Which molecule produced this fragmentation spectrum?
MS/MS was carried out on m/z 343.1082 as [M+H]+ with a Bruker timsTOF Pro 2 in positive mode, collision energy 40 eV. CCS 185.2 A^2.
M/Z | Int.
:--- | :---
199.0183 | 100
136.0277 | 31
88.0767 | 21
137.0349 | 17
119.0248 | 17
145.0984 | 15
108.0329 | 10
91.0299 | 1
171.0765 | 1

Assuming [M+H]+, subtracting the adduct gives 343.1082 - 1.0073 = 342.1009 Da for the neutral.
Mass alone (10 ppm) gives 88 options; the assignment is C13H18N4O5S, error +3.3 ppm, RDBE 7.
The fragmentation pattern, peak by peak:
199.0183 C7H7N2O3S+, loss of C6H12N2O2
145.0984 C6H13N2O2+, loss of C7H6N2O3S
137.0349 C6H5N2O2+, loss of C7H14N2O3S
136.0277 C6H4N2O2+, loss of C7H15N2O3S
119.0248 C6H3N2O+, loss of C7H16N2O4S
108.0329 C5H4N2O+, loss of C8H15N2O4S
88.0767 C4H10NO+, loss of C9H9N3O4S
Bond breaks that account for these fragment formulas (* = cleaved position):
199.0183 *C(=O)Nc1ccc(S(C)(=O)=O)nc1
145.0984 *NCC(=O)N1CCOCC1
119.0248 *C(=O)Nc1ccc(*)nc1
88.0767 *N1CCOCC1
It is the C13H18N4O5S compound drawn as CS(=O)(=O)c1ccc(NC(=O)NCC(=O)N2CCOCC2)cn1.
